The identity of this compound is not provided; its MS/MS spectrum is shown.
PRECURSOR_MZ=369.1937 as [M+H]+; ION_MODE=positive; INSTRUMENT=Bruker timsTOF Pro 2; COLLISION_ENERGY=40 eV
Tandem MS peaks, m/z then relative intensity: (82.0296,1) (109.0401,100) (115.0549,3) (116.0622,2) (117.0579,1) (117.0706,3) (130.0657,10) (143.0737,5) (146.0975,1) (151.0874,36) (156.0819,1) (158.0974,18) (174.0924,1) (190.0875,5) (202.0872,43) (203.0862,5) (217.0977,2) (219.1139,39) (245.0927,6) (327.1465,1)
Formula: C20H24N4O3
Smiles: Cc1c(C(=O)N2CCc3c(cccc3N3CCOC3=O)C2)cnn1C(C)C
